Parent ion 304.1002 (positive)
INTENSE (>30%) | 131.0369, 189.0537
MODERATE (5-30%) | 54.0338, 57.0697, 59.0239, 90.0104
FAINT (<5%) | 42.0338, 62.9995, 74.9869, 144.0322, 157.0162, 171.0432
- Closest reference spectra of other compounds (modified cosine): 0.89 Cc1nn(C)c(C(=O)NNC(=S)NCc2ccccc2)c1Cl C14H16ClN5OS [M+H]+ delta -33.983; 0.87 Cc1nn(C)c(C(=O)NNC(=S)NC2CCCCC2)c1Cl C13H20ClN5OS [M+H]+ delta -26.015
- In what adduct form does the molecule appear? [M+H]+
- Which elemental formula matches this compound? C11H18ClN5OS
- Proposed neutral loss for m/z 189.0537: C5H9NS
- Identify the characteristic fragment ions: 57.0697 = butyl cation
- Functional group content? amide, pyrazole, aryl chloride
- Identify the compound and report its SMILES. CCCCNC(=S)NNC(=O)c1c(Cl)c(C)nn1C
- MS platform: Orbitrap ID-X, MSn scans merged into one pseudo-MS2
- CE: merged NCE 15/20/40/60
